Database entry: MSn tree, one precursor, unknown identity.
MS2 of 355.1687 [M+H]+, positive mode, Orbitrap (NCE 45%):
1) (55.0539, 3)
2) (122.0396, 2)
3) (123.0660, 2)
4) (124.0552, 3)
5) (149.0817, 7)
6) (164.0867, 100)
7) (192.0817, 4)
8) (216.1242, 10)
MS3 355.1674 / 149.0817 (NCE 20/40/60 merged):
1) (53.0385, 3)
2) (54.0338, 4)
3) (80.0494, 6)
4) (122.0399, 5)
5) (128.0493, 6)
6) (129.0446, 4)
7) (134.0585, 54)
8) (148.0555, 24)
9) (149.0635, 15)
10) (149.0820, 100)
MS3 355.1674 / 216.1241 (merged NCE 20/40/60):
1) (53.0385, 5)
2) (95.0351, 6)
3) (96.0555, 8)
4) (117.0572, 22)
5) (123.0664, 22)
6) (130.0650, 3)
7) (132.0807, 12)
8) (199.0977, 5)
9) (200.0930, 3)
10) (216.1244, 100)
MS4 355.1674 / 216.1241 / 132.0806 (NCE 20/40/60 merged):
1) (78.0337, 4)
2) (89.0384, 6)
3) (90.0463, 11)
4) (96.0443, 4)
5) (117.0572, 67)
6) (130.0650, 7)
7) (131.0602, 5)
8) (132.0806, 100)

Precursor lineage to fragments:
C18H20FN6O+, minus C11H11FN2O gives C7H9N4+
C18H20FN6O+, minus C7H6FNO gives C11H14N5+, minus C2H4N4 gives C9H10N+
1. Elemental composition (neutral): C18H19FN6O
2. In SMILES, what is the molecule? CCc1cc(NC2CCCN(c3ccccc3F)C2=O)n2ncnc2n1
